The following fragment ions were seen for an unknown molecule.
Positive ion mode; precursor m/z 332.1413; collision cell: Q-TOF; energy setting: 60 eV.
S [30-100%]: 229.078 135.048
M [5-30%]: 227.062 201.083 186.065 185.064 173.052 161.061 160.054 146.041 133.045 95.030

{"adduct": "[M+H]+", "formula": "C17H18FN3O3", "smiles": "COC(=O)CCNC(=O)c1nn(-c2ccc(F)cc2)c2c1CCC2"}
